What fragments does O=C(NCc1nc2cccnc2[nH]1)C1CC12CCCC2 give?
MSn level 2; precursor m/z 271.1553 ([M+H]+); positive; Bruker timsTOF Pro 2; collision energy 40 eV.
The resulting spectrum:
(67.055, 3) = C5H7+
(77.039, 2) = C6H5+
(79.054, 6) = C6H7+
(81.071, 2) = C6H9+
(95.086, 11) = C7H11+
(105.046, 5)
(123.081, 7) = C8H11O+
(132.057, 100) = C7H6N3+
(149.083, 26) = C7H9N4+
